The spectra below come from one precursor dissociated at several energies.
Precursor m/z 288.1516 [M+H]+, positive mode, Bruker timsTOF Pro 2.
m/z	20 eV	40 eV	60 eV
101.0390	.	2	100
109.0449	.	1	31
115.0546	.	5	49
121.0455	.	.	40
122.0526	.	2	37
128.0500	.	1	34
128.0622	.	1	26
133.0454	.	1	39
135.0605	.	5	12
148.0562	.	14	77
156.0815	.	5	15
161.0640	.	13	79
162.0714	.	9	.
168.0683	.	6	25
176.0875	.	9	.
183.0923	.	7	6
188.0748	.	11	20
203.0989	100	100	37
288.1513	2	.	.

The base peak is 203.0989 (C12H12FN2+) when the collision energy is low and 101.0390 (C8H5+) when it is high.
Determine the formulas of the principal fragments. 203.0989 C12H12FN2+; 188.0748 C11H9FN2+; 168.0683 C11H8N2+; 161.0640 C10H8FN+; 148.0562 C9H7FN+; 122.0526 C8H7F+; 121.0455 C8H6F+; 109.0449 C7H6F+. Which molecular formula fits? C16H18FN3O. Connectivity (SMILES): Cc1cnn(-c2ccc(C(C)NC(=O)C3CC3)cc2F)c1.
